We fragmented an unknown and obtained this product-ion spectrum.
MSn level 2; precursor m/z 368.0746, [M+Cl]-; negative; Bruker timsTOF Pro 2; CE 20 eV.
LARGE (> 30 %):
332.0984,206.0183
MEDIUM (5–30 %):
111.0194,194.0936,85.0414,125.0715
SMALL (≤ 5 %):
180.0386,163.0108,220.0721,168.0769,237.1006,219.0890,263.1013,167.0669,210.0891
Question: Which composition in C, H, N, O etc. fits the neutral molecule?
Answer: C12H14F3N5O3
Question: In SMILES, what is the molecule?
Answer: CC(C)c1cc(NC(=O)NC(C)c2nc(C(F)(F)F)no2)no1
